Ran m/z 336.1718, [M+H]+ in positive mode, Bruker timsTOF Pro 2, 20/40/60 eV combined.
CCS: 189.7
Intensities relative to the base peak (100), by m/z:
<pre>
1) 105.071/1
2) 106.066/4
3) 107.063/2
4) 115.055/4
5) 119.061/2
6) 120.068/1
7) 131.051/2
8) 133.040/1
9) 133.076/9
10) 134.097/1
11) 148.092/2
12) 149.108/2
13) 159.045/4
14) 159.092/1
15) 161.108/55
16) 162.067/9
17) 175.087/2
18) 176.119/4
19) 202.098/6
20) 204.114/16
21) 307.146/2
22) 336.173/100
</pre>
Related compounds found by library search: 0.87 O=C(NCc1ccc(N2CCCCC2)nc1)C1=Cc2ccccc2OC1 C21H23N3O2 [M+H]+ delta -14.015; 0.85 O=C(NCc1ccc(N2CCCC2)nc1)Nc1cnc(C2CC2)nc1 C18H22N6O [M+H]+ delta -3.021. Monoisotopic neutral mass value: 335.1634. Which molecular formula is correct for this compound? C20H21N3O2. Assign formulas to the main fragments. 204.114 C11H14N3O+; 202.098 C11H12N3O+; 162.067 C8H8N3O+; 161.108 C10H13N2+; 133.076 C8H9N2+. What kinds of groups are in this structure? amide, benzene ring, pyridine, pyrrolidine. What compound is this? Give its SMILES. O=C(NCc1ccc(N2CCCC2)nc1)C1=Cc2ccccc2OC1.
